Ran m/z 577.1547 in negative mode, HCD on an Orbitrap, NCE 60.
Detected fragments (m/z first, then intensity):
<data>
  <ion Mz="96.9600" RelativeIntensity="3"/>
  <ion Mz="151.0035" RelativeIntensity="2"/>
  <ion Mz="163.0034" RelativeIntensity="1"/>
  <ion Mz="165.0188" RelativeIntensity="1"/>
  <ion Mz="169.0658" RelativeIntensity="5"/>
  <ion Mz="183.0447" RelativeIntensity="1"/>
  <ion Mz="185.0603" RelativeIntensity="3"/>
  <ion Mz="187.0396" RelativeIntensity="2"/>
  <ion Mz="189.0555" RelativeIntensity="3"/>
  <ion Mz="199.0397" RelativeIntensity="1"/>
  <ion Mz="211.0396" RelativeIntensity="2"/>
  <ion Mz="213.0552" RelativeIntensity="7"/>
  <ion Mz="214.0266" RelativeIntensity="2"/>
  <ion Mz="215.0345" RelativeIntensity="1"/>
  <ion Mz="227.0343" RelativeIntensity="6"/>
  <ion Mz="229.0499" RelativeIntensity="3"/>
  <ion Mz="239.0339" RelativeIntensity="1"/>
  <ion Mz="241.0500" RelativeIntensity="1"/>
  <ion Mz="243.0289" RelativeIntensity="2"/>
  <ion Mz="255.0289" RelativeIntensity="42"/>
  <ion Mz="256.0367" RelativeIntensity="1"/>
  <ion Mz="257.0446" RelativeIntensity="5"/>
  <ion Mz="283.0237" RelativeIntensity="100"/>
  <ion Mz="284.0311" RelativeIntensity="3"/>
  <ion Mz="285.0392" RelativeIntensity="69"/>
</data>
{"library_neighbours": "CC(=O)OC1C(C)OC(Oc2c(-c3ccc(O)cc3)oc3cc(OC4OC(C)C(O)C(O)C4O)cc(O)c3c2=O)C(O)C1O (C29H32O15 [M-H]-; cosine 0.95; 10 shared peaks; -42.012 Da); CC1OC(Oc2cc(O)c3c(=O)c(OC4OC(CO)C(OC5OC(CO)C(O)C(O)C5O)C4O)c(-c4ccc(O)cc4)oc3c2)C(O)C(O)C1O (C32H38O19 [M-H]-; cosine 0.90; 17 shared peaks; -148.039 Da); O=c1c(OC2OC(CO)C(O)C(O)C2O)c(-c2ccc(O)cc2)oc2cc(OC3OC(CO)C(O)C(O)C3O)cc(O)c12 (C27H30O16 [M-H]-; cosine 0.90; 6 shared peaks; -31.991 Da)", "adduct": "[M-H]-", "candidate_formulas": "C27H30O14 (-2.7 ppm), C14H28F5N8O9P (-3.0 ppm), C36H26N4S2 (+3.6 ppm); 403 CHNOPSFCl formulas within 5 ppm", "formula": "C27H30O14", "fragments": "285.0392 C15H9O6-; 284.0311 C15H8O6-; 283.0237 C15H7O6-; 257.0446 C14H9O5-; 255.0289 C14H7O5-", "class": "Flavonoids / Flavonoid glycosides", "np_class": "Shikimates and Phenylpropanoids; Flavonoids; Flavonols", "name": "Kaempferitrin", "smiles": "CC1OC(Oc2cc(O)c3c(=O)c(OC4OC(C)C(O)C(O)C4O)c(-c4ccc(O)cc4)oc3c2)C(O)C(O)C1O", "reported_from": "Arabidopsis thaliana, Chenopodiastrum murale, Justicia spicigera, among others"}
